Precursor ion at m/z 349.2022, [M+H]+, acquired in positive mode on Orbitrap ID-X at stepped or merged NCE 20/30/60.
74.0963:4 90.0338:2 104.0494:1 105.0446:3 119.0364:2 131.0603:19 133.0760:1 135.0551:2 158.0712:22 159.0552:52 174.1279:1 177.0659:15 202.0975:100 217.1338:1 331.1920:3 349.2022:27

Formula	C21H24N4O
Precursor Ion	C21H25N4O+
Fragments	202.0975 C11H12N3O+; 159.0552 C9H7N2O+; 158.0712 C9H8N3+; 131.0603 C8H7N2+
Rdbe	12
Smiles	CCc1ccc(C2CNCCN2C(=O)c2nc(C)n3ccccc23)cc1
